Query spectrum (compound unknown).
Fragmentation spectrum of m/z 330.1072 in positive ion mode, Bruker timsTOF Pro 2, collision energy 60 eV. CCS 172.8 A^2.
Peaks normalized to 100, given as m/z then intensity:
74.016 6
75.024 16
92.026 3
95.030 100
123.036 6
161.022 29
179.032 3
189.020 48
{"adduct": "[M+H]+", "neutral_mass": "329.0987", "precursor_ion": "C14H15F3N3O3+", "fragments": "161.022 C7H4F3O+", "formula": "C14H14F3N3O3", "rdbe": "8", "groups": "amide; benzene ring; trifluoromethyl", "smiles": "o1nc(C(C)(C)NC(C)=O)nc1-c1cccc(OC(F)(F)F)c1"}
